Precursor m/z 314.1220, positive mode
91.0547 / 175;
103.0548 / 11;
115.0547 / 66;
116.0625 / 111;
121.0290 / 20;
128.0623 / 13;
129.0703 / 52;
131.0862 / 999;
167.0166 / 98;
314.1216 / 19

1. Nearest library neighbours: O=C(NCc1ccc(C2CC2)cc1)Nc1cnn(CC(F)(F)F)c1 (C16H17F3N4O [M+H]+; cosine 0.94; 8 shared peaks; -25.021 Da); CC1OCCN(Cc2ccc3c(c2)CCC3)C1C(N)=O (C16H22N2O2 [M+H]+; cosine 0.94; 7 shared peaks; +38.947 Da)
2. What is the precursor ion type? [M+H]+
3. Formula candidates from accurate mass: C11H19N7S2 (+1.2 ppm), C10H21ClFN5OS (+2.5 ppm), C18H19NO2S (+3.4 ppm), C12H22Cl2FN3O (+7.4 ppm); 38 CHNOPSFCl formulas within 10 ppm
4. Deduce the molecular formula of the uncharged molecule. C18H19NO2S
5. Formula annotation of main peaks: 167.0166 C8H7O2S+; 131.0862 C10H11+; 129.0703 C10H9+; 116.0625 C9H8+; 115.0547 C9H7+; 91.0547 C7H7+
6. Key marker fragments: 91.0547 = benzyl/tropylium
7. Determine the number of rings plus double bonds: 10
8. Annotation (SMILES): c1cc2c(cc1CNC(=O)c1ccc(S(C)=O)cc1)CCC2
9. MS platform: Bruker timsTOF Pro 2
10. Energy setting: 20/40/60 eV combined
11. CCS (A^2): 182.2
